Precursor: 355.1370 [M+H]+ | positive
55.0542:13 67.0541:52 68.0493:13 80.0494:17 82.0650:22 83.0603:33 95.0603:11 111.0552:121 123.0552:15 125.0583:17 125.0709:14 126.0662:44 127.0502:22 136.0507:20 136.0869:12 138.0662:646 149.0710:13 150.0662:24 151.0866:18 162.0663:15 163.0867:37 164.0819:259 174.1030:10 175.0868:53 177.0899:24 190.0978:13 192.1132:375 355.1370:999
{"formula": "C16H17F3N4O2", "fragments": "192.1132 C10H14N3O+; 175.0868 C10H11N2O+; 164.0819 C8H10N3O+; 138.0662 C6H8N3O+; 111.0552 C5H7N2O+", "name": "1-methyl-3-[3-({[6-(trifluoromethyl)pyridin-2-yl]oxy}methyl)pyrrolidin-1-yl]-1,2-dihydropyrazin-2-one", "smiles": "Cn1ccnc(N2CCC(COc3cccc(C(F)(F)F)n3)C2)c1=O", "instrument": "Orbitrap ID-X", "collision_energy": "NCE 20/45/60 merged"}
